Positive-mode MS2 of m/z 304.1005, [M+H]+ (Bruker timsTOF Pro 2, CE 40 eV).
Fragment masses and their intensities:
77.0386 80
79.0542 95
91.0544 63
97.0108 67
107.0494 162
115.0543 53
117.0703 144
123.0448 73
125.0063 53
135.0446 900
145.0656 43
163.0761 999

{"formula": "C16H17NO3S", "name": "N-[(3,4-dihydro-2H-1,5-benzodioxepin-6-yl)methyl]-2-(thiophen-2-yl)acetamide", "smiles": "O=C(Cc1cccs1)NCc1cccc2c1OCCCO2"}
